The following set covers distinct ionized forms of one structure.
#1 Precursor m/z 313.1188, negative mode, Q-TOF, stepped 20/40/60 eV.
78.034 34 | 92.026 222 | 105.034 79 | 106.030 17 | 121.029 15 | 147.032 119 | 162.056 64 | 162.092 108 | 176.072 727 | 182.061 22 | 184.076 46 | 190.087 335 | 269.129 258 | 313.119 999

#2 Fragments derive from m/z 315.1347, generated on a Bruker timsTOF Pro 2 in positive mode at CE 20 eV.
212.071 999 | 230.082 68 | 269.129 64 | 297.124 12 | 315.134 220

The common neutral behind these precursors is 314.1261 from 313.1188 as [M-H]-; 314.1274 from 315.1347 as [M+H]+.
- What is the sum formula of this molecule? C17H18N2O4
- Peak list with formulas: from the [M+H]+ precursor, 269.129 C16H17N2O2+; 212.071 C13H10NO2+
- Compound: 2-({3-[(pyridin-3-yl)methoxy]phenyl}formamido)butanoic acid
- Molecular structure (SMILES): CCC(NC(=O)c1cccc(OCc2cccnc2)c1)C(=O)O
